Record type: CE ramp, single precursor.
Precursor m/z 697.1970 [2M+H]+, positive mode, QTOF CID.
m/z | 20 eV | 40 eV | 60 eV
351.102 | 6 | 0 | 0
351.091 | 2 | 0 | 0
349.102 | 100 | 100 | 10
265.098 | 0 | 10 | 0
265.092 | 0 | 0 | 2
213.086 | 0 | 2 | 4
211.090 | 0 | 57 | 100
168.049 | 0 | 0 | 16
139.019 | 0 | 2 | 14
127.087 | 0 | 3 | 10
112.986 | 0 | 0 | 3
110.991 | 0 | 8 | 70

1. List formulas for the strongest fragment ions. 211.090 C10H15N2OS+; 139.019 C7H4FO2+; 127.087 C6H11N2O+
2. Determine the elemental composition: C17H17FN2O3S
3. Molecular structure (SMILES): O=C(c1cccs1)N1CCCN(C(=O)c2c(O)cccc2F)CC1
